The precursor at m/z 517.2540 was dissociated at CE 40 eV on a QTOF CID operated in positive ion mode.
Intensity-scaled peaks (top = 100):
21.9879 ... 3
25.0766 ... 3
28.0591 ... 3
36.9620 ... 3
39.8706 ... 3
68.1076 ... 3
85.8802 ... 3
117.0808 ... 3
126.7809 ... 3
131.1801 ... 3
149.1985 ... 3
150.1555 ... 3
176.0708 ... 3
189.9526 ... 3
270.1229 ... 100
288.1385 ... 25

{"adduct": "[2M+Na]+", "neutral_mass": "247.1321", "formula": "C13H17N3O2", "precursor_ion": "C26H34N6NaO4+", "name": "5-{[3-hydroxy-2-(oxolan-3-yl)propyl]amino}pyridine-2-carbonitrile", "smiles": "N#Cc1ccc(NCC(CO)C2CCOC2)cn1"}
